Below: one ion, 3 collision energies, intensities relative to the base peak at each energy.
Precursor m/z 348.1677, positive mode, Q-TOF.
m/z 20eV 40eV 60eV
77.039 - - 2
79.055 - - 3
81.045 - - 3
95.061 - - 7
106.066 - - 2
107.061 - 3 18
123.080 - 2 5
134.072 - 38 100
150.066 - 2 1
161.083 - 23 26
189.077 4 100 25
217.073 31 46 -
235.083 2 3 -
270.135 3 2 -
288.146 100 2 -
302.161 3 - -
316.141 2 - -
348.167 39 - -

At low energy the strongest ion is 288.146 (C14H18N5O2+), but at high energy 134.072 (C7H8N3+) outgrows it.
Adduct	[M+H]+
Fragments	288.146 C14H18N5O2+, 217.073 C10H9N4O2+, 189.077 C9H9N4O+, 161.083 C8H9N4+, 134.072 C7H8N3+, 107.061 C6H7N2+
Formula	C16H21N5O4
Smiles	c1(C)cc(C)nc(-n2[nH]c(C(=O)NC(C(=O)OC)C(C)C)cc2=O)n1
